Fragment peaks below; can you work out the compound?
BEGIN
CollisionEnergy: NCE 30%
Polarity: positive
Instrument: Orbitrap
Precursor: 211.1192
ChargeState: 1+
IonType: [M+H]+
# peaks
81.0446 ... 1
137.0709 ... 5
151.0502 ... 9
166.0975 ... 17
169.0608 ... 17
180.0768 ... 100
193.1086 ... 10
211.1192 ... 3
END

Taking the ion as [M+H]+, the neutral mass is 211.1192 - 1.0073 = 210.1119 Da.
Against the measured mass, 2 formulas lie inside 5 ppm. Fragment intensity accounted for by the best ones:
C9H14N4O2 +1.2 ppm, 89%
C6H15FN4O3 -4.3 ppm, 0%
m/z 180.0768 fits C8H10N3O2+ from C9H14N4O2 but has no sub-formula in C6H15FN4O3.
Fragment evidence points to C9H14N4O2; deviation +1.2 ppm, 5 rings plus double bonds.
Reading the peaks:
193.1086 C9H13N4O+, loss of water (H2O)
180.0768 C8H10N3O2+, loss of methylamine (CH5N)
151.0502 C7H7N2O2+, loss of C2H8N2
137.0709 C7H9N2O+, loss of C2H6N2O
To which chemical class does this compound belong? Carboxylic acids and derivatives / Carboxylic acid derivatives
Everything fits Etimizol, C9H14N4O2, SMILES CCn1cnc(C(=O)NC)c1C(=O)NC.
